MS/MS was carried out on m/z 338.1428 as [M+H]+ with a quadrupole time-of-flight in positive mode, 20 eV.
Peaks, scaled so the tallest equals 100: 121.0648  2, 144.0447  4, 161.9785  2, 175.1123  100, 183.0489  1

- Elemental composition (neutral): C17H23NO4S
- Give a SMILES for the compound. COc1ccc(C2(C(=O)NC3CCS(=O)(=O)C3)CCCC2)cc1
- Identify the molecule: N-(1,1-dioxo-1lambda6-thiolan-3-yl)-1-(4-methoxyphenyl)cyclopentane-1-carboxamide
